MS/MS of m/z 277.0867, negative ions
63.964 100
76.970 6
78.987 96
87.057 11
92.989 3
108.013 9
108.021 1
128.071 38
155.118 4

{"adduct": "[M-H]-", "formula": "C10H18N2O5S", "precursor_ion": "C10H17N2O5S-", "fragments": "128.071 C6H10NO2-; 78.987 CH3O2S-; 63.964 O2S-", "smiles": "CN(CC(=O)N1CCC(C)(C(=O)O)C1)S(C)(=O)=O", "instrument": "Bruker timsTOF Pro 2", "collision_energy": "60 eV", "ccs": "161.9"}
